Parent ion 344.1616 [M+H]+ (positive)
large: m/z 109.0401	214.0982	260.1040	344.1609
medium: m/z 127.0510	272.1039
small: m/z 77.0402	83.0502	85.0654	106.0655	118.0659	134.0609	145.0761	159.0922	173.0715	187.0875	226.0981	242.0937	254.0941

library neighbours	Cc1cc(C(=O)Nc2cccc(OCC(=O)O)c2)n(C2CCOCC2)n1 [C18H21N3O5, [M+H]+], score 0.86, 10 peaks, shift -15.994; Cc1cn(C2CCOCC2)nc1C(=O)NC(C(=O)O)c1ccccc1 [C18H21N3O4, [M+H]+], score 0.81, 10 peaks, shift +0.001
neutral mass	343.1532
formula	C18H21N3O4
fragments	272.1039 C14H14N3O3+, 260.1040 C13H14N3O3+, 242.0937 C13H12N3O2+, 214.0982 C12H12N3O+, 109.0401 C5H5N2O+
smiles	c1(NC(=O)c2cc(C)nn2C2CCOCC2)cccc(CC(=O)O)c1
instrument	Bruker timsTOF Pro 2
collision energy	20/40/60 eV combined
ccs	176.0
